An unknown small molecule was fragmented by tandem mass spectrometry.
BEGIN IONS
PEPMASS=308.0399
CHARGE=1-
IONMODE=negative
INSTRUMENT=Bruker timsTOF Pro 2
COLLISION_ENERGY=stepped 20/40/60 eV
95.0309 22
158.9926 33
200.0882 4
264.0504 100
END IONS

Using [M-H]-, the arithmetic 308.0399 + 1.0073 gives 309.0472 Da for M.
Accurate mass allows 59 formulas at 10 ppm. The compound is C14H12FNO4S (+0.2 ppm, 9 rings plus double bonds).
Fragment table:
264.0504 C13H11FNO2S-, loss of carbon dioxide (CO2)
158.9926 C6H4FO2S-, loss of C8H7NO2
95.0309 C6H4F-, loss of C8H7NO4S
Parts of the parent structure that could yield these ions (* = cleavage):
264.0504 *Cc1cccc(NS(=O)(=O)c2ccc(F)cc2)c1
158.9926 *S(=O)(=O)c1ccc(F)cc1
95.0309 *c1ccc(F)cc1
These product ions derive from O=C(O)Cc1cccc(NS(=O)(=O)c2ccc(F)cc2)c1, molecular formula C14H12FNO4S.
